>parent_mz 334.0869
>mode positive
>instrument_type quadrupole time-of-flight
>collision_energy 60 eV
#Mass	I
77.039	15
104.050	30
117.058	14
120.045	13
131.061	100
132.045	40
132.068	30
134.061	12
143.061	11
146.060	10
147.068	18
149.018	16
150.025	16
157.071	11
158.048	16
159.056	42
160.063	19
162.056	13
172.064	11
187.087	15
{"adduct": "[M+H]+", "formula": "C15H15N3O4S", "smiles": "COc1ccc(-n2ccnc2S(=O)(=O)Cc2cc(C)on2)cc1"}
